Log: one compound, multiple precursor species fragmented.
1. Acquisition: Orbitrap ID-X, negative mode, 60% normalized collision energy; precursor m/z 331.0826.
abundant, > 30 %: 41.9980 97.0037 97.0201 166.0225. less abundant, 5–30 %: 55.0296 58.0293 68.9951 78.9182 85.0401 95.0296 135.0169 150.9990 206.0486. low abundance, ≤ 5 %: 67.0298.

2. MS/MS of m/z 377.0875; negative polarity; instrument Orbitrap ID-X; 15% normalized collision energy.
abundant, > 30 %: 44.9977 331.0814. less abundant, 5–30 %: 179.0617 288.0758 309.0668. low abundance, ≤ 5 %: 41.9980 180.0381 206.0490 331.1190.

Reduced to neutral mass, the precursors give 332.0899 from 331.0826 as [M-H]-, 332.0893 from 377.0875 as [M+HCOO]-.
Identify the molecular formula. C13H12F4N4O2
Formula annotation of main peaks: from the [M+HCOO]- precursor, 331.0814 C13H11F4N4O2-
Molecular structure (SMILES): C(C(=O)NCc1ccc(F)cc1)n1nc(C(F)(F)F)n(C)c1=O
